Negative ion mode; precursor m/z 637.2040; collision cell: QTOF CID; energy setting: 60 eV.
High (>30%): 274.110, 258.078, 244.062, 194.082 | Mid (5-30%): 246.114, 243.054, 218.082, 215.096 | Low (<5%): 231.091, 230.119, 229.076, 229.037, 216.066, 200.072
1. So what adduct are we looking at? [2M-H]-
2. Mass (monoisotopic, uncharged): 319.1056
3. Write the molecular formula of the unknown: C16H17NO6
4. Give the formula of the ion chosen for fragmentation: C32H33N2O12-
5. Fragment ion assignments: 258.078 C14H12NO4-, 244.062 C13H10NO4-, 194.082 C10H12NO3-
6. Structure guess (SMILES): COc1cc(C(=O)NCc2ccc(C(=O)O)o2)cc(OC)c1C
